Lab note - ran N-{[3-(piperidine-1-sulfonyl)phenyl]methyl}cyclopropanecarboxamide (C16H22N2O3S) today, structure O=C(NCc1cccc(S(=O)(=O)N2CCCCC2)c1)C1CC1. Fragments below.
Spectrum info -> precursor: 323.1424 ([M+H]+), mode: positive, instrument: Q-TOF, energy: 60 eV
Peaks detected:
strong (>30%): 91.0548 84.0811
medium (5-30%): 128.0626 127.0551 106.0654 79.0547 77.0391
weak (<5%): 130.0663 118.0659 116.0507 107.0496 90.0466 89.0392
Ion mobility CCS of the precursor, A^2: 166.5
